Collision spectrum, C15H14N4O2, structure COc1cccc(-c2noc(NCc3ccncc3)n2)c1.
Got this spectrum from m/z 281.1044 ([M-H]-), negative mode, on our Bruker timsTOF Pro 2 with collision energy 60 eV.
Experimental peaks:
92.0499 = 100% [C6H6N-]; 104.0379 = 46%; 78.0352 = 21% [C5H4N-]; 118.0285 = 9%; 103.0293 = 7%; 132.0592 = 5%
